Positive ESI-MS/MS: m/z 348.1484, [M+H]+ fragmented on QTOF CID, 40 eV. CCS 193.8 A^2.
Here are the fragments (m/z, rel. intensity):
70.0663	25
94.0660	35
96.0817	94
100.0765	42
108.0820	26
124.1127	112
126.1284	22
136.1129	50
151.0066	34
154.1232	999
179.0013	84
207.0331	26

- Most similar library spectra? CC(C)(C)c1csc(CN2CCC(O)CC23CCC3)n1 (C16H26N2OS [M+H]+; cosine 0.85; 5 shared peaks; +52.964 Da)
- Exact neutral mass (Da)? 347.1401
- Formula: C18H22ClN3O2
- Which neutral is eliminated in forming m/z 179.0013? C10H19NO
- Unsaturation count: 9
- Record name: N-(3-chloro-4-cyanophenyl)-3-(2-cyclopropyl-6-methylmorpholin-4-yl)propanamide
- Enter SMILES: CC1CN(CCC(=O)Nc2ccc(C#N)c(Cl)c2)CC(C2CC2)O1
